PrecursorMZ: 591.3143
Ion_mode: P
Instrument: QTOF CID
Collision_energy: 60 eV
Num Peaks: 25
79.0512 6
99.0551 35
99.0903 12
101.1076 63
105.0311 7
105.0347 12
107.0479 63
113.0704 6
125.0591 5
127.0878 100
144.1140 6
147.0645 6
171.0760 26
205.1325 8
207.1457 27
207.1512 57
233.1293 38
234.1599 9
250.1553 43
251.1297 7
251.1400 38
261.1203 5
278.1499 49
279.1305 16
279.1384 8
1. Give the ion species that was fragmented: [2M+H]+
2. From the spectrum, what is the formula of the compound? C14H21N3O4
3. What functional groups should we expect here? carboxylic acid; amide; urea
4. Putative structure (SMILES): NC(=O)N1CCCN(C(=O)C2(C(=O)O)CC=CCC2)CC1
